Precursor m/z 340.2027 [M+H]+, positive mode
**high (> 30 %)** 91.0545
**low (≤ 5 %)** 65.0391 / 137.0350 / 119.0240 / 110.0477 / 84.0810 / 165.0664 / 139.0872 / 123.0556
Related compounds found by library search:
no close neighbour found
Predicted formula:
C20H25N3O2
What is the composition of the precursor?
C20H26N3O2+
Which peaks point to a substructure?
91.0545 = benzyl/tropylium
Elucidated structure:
CCn1cc(NC(=O)C2CCCN(Cc3ccccc3)C2)ccc1=O
Instrument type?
Bruker timsTOF Pro 2
CE:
60 eV
CCS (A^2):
189.7
